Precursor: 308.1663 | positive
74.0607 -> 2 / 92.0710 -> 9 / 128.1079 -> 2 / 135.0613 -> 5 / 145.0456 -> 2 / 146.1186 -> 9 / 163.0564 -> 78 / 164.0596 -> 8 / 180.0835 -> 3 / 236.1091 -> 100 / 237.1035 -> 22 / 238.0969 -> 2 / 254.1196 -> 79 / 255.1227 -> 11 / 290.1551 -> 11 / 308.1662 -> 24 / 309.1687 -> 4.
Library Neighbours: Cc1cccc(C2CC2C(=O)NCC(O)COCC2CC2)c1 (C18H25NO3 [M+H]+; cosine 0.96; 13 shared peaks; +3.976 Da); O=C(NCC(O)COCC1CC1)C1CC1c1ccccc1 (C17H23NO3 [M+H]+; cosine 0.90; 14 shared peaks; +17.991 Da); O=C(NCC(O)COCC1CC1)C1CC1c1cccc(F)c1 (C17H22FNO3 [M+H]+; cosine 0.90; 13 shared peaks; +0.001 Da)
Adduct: [M+H]+
Neutral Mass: 307.1584
Formula: C17H22FNO3
Fragments: 290.1551 C17H21FNO2+, 254.1196 C13H17FNO3+, 236.1091 C13H15FNO2+, 163.0564 C10H8FO+, 146.1186 C7H16NO2+
Smiles: O=C(NCC(O)COCC1CC1)C1CC1c1ccccc1F
Instrument: Bruker timsTOF Pro 2
Collision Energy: 20 eV
